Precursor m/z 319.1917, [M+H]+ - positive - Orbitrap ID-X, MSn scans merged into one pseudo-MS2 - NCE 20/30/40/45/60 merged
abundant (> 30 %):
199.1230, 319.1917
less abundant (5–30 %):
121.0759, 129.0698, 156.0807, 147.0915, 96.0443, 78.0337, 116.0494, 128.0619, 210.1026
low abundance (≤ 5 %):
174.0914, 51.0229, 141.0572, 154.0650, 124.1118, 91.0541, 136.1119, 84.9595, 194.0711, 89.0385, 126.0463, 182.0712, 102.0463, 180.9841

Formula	C20H22N4
Precursor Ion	C20H23N4+
Smiles	Cc1ccc2cc(C)c(N3CCN(c4ccccn4)CC3)nc2c1
